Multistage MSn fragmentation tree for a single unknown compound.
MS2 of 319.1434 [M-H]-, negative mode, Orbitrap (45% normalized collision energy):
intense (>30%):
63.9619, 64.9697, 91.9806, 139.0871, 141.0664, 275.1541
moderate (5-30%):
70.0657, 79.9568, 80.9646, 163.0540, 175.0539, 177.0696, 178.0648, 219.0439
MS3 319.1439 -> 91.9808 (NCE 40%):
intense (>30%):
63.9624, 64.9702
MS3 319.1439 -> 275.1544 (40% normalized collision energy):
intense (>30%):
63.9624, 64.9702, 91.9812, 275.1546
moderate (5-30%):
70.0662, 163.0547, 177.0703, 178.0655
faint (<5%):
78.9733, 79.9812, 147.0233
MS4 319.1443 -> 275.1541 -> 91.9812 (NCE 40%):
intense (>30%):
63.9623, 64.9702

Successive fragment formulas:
C12H23N4O4S- -(C11H21N3O2)-> CH2NO2S-
C12H23N4O4S- -(CO2)-> C11H23N4O2S- -(C10H21N3)-> CH2NO2S-
formula	C12H24N4O4S
smiles	CC(C(=O)O)N1CCN(S(=O)(=O)N2CCN(C)CC2)CC1
